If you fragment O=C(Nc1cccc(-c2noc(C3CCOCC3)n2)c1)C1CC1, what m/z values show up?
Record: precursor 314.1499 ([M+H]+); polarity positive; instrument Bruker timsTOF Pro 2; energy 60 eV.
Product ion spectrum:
strong (>30%): 93.0575 [C6H7N+]
medium (5-30%): 92.0489 [C6H6N+] 134.0712 [C7H8N3+]
weak (<5%): 106.0519
